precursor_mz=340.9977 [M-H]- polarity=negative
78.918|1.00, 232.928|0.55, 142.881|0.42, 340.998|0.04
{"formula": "C13H15BrN2O2S", "diagnostic_ions": "78.918 = bromide", "rdbe": "7", "smiles": "Cc1cccc(S(=O)(=O)NC2(C#N)CC2(C)C)c1Br", "instrument": "Orbitrap ID-X", "collision_energy": "NCE 30%"}
